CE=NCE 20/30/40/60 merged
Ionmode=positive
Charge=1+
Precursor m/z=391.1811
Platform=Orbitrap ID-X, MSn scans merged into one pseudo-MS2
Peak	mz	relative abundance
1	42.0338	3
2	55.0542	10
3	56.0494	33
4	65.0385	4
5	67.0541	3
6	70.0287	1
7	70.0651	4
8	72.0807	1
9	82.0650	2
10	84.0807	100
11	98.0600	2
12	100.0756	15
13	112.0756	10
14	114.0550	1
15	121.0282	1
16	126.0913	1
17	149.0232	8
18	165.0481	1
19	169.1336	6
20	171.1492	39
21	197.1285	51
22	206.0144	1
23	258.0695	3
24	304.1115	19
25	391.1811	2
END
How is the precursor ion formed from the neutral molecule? [M+H]+
Formula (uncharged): C19H26N4O3S
PRECURSOR_FORMULA: C19H27N4O3S+
Suggested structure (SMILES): C1COCCN1CC1CCCN1C(=O)Nc1cc2sc(C)nc2cc1OC
